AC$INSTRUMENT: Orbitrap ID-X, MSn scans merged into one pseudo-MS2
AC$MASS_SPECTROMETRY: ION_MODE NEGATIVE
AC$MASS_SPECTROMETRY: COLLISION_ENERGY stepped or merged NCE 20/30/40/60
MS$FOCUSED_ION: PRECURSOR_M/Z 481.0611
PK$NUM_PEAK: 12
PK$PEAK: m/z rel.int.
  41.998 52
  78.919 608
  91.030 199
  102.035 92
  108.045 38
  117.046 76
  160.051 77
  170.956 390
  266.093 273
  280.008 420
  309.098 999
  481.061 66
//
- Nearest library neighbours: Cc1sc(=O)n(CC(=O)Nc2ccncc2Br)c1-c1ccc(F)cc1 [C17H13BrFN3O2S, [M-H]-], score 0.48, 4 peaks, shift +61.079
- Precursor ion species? [M-H]-
- Monoisotopic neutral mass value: 482.0702
- Composition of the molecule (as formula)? C21H19BrN6O3
- MS2 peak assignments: 309.098 C16H13N4O3-; 280.008 C11H11BrN3O-; 266.093 C15H12N3O2-; 170.956 C5H4BrN2-; 78.919 Br-
- Can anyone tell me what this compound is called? Complement factor D-IN-1
- Molecular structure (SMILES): NC(=O)c1nn(CC(=O)N2C(C(=O)Nc3cccc(Br)n3)CC3CC32)c2ccccc12
